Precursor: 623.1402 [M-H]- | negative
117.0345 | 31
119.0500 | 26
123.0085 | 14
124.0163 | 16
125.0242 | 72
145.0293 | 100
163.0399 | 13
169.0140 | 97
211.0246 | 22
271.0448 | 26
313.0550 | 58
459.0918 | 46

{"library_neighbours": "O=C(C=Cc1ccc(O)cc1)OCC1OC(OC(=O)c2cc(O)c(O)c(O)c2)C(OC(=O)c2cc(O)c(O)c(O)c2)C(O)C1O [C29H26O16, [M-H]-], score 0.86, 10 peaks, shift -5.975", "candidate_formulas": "C31H28O14 (-0.7 ppm), C31H30ClF4O5P (+3.1 ppm), C35H27Cl2FN4O2 (-3.3 ppm), C31H30FN2O7PS (-3.3 ppm); 552 CHNOPSFCl formulas within 5 ppm", "formula": "C31H28O14", "fragments": "459.0918 C22H19O11-, 313.0550 C13H13O9-, 271.0448 C11H11O8-, 169.0140 C7H5O5-, 145.0293 C9H5O2-, 125.0242 C6H5O3-, 119.0500 C8H7O-, 117.0345 C8H5O-", "diagnostic_ions": "169.0140 = gallate; 163.0399 = coumarate", "smiles": "O=C(C=Cc1ccc(O)cc1)OCC1OC(OC(=O)c2cc(O)c(O)c(O)c2)C(OC(=O)C=Cc2ccc(O)cc2)C(O)C1O", "instrument": "Orbitrap ID-X", "collision_energy": "NCE 20/30/60 merged"}
